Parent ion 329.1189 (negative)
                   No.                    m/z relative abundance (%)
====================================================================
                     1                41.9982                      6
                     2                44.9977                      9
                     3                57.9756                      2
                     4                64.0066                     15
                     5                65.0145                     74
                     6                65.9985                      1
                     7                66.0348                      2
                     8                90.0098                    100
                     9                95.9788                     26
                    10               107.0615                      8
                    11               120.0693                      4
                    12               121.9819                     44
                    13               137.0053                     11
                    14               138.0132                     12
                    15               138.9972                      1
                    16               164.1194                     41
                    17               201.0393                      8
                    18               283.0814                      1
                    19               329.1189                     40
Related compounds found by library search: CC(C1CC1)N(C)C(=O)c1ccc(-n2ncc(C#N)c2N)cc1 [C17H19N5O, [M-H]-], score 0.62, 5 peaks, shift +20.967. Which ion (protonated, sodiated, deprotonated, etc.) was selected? [M-H]-. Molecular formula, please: C15H18N6OS. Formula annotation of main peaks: 164.1194 C9H14N3-; 138.0132 C5H4N3S-; 121.9819 C4N3S-; 65.0145 C3HN2-; 64.0066 C3N2-. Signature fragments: 41.9982 = cyanate. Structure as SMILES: Cc1nsc(NC(=O)N2CCC(c3cnn(C)c3)CC2)c1C#N. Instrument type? Orbitrap ID-X, MSn scans merged into one pseudo-MS2. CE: stepped or merged NCE 20/40/60.
